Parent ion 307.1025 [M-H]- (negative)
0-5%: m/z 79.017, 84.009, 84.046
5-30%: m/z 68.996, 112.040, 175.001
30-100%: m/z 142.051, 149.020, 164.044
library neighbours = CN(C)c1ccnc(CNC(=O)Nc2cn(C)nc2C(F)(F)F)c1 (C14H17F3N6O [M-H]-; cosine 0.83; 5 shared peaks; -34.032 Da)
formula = C11H15F3N4O3
groups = alcohol, urea, pyrazole, trifluoromethyl
smiles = Cn1cc(NC(=O)NC2(CO)CCOC2)c(C(F)(F)F)n1
instrument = Bruker timsTOF Pro 2
collision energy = 40 eV
ccs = 168.2
